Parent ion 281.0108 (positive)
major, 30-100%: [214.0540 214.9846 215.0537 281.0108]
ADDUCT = [M+Na]+
NEUTRAL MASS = 258.0211
CANDIDATE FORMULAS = C12H12Cl2O2 (+0.6 ppm), C11H12ClO3P (+1.2 ppm), C11H6N4O2S (+1.7 ppm), C6HF3N8O (-3.7 ppm), C6H7ClN8S (+5.0 ppm); 18 CHNOPSFCl formulas within 5 ppm
FORMULA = C11H6N4O2S
RDBE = 11
INSTRUMENT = Orbitrap ID-X
COLLISION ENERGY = NCE 20%
